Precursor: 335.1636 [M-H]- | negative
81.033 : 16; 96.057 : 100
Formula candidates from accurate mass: C15H21FN6O2 (-0.4 ppm), C18H20N6O (+3.0 ppm), C13H20F4N6 (+6.9 ppm); 38 CHNOPSFCl formulas within 10 ppm. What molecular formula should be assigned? C15H21FN6O2. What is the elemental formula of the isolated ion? C15H20FN6O2-. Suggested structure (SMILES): Cc1cc(CN2CC(F)CC2CNC(=O)Nc2ccnn2C)on1. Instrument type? Bruker timsTOF Pro 2. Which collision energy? 40 eV. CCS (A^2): 187.8.
